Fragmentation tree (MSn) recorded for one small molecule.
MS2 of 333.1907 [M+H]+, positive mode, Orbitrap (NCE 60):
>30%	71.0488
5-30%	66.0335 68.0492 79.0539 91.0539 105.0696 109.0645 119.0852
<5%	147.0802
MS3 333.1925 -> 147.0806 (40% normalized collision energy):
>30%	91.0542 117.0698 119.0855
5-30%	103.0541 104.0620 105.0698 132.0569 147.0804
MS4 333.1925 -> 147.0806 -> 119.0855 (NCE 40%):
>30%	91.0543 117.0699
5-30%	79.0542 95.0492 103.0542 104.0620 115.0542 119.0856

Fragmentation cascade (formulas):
C17H25N4O3+ -(C7H14N4O2)-> C10H11O+ -(CO)-> C9H11+
{"formula": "C17H24N4O3", "smiles": "n1(CC(O)COc2ccccc2C)cc(C(N)C2CCCO2)nn1"}
